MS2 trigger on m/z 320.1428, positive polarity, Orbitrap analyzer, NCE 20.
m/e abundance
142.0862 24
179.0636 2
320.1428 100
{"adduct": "[M+H]+", "formula": "C16H21N3O2S", "precursor_ion": "C16H22N3O2S+"}
